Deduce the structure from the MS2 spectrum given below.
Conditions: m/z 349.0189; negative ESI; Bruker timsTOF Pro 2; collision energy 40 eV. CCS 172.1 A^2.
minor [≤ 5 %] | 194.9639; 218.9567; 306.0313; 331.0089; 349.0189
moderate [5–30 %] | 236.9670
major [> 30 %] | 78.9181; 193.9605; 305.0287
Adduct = [M-H]-
Neutral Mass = 350.0266
Precursor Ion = C15H14BrN2O3-
Fragments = 305.0287 C14H14BrN2O-; 236.9670 C9H6BrN2O-; 218.9567 C9H4BrN2-; 193.9605 C8H5BrN-; 78.9181 Br-
Neutral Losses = CO2 (carbon dioxide) to 305.0287
Diagnostic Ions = 78.9181 = bromide
Formula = C15H15BrN2O3
Rdbe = 9
Groups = carboxylic acid, amide, benzene ring, indole, piperidine, aryl bromide
Name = 1-(5-bromo-1H-indole-2-carbonyl)piperidine-3-carboxylic acid
Smiles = O=C(O)C1CCCN(C(=O)c2cc3cc(Br)ccc3[nH]2)C1
